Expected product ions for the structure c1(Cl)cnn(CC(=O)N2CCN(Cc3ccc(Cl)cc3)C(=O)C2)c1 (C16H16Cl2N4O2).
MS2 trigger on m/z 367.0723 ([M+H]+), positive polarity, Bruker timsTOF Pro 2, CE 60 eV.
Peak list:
- TALL, 30-100%: 125.0158 [C7H6Cl+]
- MEDIUM, 5-30%: 89.0394 [C7H5+] 99.0001
- SHORT, 0-5%: 115.0064 [C4H4ClN2+]
